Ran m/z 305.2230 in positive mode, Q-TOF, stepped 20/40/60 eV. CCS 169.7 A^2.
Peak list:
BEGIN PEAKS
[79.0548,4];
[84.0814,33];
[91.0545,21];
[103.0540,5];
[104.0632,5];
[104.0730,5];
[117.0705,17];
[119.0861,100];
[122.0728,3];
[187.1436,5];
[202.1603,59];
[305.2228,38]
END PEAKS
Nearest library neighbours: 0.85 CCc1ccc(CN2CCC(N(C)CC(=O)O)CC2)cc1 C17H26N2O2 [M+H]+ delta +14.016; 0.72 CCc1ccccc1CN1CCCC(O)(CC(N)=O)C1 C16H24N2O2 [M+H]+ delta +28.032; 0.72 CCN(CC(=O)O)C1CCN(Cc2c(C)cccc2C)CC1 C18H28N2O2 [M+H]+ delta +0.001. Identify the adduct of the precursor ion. [M+H]+. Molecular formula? C18H28N2O2. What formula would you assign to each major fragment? 202.1603 C14H20N+, 119.0861 C9H11+, 84.0814 C5H10N+. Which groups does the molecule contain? carboxylic acid; tertiary amine; benzene ring; piperidine. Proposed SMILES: CCN(CC(=O)O)C1CCN(C(C)c2cccc(C)c2)CC1.
